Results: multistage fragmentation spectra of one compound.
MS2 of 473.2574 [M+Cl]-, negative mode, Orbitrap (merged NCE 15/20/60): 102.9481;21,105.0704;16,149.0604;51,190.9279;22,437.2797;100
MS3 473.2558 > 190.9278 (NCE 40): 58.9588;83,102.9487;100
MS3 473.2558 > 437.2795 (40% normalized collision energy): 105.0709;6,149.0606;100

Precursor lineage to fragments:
C27H38ClN2O3- -(ClH)-> C27H37N2O3-
Q: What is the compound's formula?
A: C27H38N2O3
Q: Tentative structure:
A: CCCC(N(NC(=O)c1cccc(OC)c1CC)C(=O)c1cc(C)cc(C)c1)C(C)(C)C
Q: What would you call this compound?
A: Veledimex
